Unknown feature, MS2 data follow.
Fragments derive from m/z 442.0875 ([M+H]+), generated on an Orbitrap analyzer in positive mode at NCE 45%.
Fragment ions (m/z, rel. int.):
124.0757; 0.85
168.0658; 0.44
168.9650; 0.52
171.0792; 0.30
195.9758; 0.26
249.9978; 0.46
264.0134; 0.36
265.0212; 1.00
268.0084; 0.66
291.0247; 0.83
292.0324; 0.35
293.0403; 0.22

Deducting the [M+H]+ adduct from the precursor gives 442.0875 - 1.0073 = 441.0802 Da.
Elemental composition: C20H20BrN5O2, +0.4 ppm, RDBE 13.
Product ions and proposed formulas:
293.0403 C12H14BrN4+, loss of C8H7NO2
291.0247 C12H12BrN4+, loss of C8H9NO2
264.0134 C11H11BrN3+, loss of C9H10N2O2
249.9978 C10H9BrN3+, loss of C10H12N2O2
171.0792 C10H9N3+, loss of C10H12BrN2O2
168.9650 C7H6Br+, loss of C13H15N5O2
124.0757 C7H10NO+, loss of C13H11BrN4O
Fragment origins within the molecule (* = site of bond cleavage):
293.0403 *N1CCn2c(Cc3cccc(Br)c3)nnc2C1
291.0247 *N1CCn2c(Cc3cccc(Br)c3)nnc2C1
168.9650 *Cc1cccc(Br)c1
124.0757 *c1noc2c1CCCC2
Result: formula C20H20BrN5O2, SMILES O=C(c1noc2c1CCCC2)N1CCn2c(Cc3cccc(Br)c3)nnc2C1
